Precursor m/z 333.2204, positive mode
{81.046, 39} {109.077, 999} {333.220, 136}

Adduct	[M+H]+
Candidate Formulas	C19H28F4 (+1.2 ppm), C14H26F2N6O (-1.5 ppm), C17H25FN6 (+2.0 ppm), C11H27F3N6O2 (-4.9 ppm); 16 CHNOPSFCl formulas within 10 ppm
Formula	C17H25FN6
Smiles	n1(CC)cc(CN2CCCN(c3ncnc(CC)c3F)CC2)cn1
Instrument	Bruker timsTOF Pro 2
Collision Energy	20 eV
Ccs	179.2
